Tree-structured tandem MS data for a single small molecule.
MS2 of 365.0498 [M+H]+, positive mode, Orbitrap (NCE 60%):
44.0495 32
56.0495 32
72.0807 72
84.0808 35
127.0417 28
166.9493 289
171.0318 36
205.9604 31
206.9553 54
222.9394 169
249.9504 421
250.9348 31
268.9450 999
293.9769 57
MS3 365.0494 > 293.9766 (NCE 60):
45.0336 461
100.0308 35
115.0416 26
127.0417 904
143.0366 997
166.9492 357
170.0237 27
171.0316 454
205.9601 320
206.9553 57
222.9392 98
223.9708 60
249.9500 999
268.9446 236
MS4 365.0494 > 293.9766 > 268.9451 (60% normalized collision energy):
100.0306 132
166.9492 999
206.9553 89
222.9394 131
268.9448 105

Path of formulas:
C16H18BrN2O3+ -(C4H9N)-> C12H9BrNO3+
{"formula": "C16H17BrN2O3", "smiles": "CCN1CCN(C(=O)c2cc3cc(Br)ccc3oc2=O)CC1"}
